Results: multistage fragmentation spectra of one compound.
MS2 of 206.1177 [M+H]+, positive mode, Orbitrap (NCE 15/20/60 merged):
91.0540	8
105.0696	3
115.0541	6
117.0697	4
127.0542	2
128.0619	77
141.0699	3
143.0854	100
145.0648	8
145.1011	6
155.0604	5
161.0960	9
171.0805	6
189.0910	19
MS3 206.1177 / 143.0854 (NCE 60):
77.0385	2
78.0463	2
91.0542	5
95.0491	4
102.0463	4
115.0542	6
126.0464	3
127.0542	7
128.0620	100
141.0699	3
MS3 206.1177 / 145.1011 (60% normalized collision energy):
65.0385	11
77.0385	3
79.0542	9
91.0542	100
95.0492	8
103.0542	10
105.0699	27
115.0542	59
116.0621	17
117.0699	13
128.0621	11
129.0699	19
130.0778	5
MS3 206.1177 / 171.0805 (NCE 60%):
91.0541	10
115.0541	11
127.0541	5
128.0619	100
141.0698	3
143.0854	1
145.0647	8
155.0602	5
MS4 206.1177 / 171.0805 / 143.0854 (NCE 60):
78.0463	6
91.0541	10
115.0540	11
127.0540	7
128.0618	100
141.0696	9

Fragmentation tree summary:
C12H16NO2+, minus CH5NO2 gives C11H11+
C12H16NO2+, minus CH3NO2 gives C11H13+
C12H16NO2+, minus H5NO gives C12H11O+, minus CO gives C11H11+
Formula	C12H15NO2
Class	Organic acids and derivatives > Carboxylic acids and derivatives
Smiles	NC1(C(=O)O)CCCCc2ccccc21
